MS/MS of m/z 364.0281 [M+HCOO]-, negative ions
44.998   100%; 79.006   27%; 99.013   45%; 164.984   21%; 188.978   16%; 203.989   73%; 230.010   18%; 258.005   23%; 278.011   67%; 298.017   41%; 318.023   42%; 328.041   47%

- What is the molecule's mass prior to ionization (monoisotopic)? 319.0312
- Formulas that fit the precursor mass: C10H5N7O6 (-0.7 ppm), C9H15ClFNO6S (+2.0 ppm), C8H15FNO7PS (+2.5 ppm), C13H12F3NOS2 (-4.2 ppm); 37 CHNOPSFCl formulas within 5 ppm
- Formula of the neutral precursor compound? C13H12F3NOS2
- Which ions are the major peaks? 318.023 C13H11F3NOS2-, 298.017 C13H10F2NOS2-, 278.011 C13H9FNOS2-, 258.005 C13H8NOS2-, 164.984 C8H5S2-
- What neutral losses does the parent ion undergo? CH2O2 (formic acid from the adduct) to 318.023
- Write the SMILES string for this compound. O=C(CCC(F)(F)F)NCc1cc(-c2ccsc2)cs1
- Name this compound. N-({[3,3'-bithiophene]-5-yl}methyl)-4,4,4-trifluorobutanamide
- Instrument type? Orbitrap ID-X, MSn scans merged into one pseudo-MS2
- CE: merged NCE 15/20/40/60
